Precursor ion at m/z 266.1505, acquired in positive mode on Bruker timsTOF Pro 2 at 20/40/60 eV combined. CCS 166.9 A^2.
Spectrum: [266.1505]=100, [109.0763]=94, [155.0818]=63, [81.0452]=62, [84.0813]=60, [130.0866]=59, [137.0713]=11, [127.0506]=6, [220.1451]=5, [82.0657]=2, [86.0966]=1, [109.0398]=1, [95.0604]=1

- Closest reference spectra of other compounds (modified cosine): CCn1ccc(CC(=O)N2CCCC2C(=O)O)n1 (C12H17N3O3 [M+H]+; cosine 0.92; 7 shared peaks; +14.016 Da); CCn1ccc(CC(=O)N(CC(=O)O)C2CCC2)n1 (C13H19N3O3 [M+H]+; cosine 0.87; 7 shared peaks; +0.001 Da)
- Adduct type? [M+H]+
- Chemical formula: C13H19N3O3
- Product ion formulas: 220.1451 C12H18N3O+; 137.0713 C7H9N2O+; 130.0866 C6H12NO2+; 109.0763 C6H9N2+; 84.0813 C5H10N+; 81.0452 C4H5N2+
- Suggested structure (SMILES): CCn1cc(CC(=O)N2CCCCC2C(=O)O)cn1
